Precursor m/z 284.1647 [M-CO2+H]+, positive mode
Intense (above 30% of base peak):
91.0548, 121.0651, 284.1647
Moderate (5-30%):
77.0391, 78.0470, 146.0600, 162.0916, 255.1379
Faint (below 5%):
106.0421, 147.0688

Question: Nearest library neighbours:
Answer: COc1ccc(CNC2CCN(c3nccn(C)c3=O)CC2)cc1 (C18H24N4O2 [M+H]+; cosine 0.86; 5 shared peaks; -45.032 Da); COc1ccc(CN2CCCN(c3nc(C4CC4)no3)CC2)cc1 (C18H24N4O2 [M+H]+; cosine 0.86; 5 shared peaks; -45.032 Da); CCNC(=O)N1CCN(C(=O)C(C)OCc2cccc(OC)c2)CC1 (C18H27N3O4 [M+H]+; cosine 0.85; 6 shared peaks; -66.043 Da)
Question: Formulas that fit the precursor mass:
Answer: C19H21NO4 (+0.6 ppm), C13H27Cl2N3O2 (-2.4 ppm), C13H30NO2PS2 (+5.2 ppm); 40 CHNOPSFCl formulas within 10 ppm
Question: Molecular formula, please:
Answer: C19H21NO4
Question: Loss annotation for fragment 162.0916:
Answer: C8H10O
Question: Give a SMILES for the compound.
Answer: COc1cccc(C(C(=O)O)N2CCc3c(cccc3OC)C2)c1
Question: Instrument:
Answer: Bruker timsTOF Pro 2
Question: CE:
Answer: stepped 20/40/60 eV
Question: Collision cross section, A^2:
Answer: 170.5
